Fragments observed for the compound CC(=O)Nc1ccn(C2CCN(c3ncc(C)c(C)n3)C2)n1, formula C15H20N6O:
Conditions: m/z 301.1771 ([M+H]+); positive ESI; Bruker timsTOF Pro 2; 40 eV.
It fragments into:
107.061 (10, C6H7N2+), 109.076 (2, C6H9N2+), 124.087 (2, C6H10N3+), 136.088 (5, C7H10N3+), 147.092 (5, C9H11N2+), 148.087 (3, C8H10N3+), 159.093 (5, C10H11N2+), 160.087 (3, C9H10N3+), 161.095 (21), 174.104 (14, C10H12N3+), 176.119 (100, C10H14N3+)
CCS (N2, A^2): 166.3
